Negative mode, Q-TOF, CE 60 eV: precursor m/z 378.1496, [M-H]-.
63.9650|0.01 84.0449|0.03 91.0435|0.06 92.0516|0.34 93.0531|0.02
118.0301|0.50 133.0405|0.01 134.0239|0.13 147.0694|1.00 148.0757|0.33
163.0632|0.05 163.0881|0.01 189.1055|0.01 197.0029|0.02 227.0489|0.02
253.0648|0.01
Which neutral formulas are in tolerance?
C18H25N3O4S (+0.8 ppm), C14H27ClN5O3P (+7.6 ppm), C11H26FN3O10 (-8.8 ppm), C11H25ClF3N7S (+9.5 ppm); 86 CHNOPSFCl formulas within 10 ppm
Top-ranked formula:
C18H25N3O4S
Precursor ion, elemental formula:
C18H24N3O4S-
Give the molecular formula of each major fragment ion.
147.0694 C9H9NO-, 118.0301 C7H4NO-, 92.0516 C6H6N-, 91.0435 C6H5N-, 84.0449 C4H6NO-
Groups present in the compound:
amide; sulfonamide; benzene ring; piperidine
Best-matching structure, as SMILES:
CCC(=O)Nc1ccc(S(=O)(=O)NC2CCN(C(=O)C3CC3)CC2)cc1
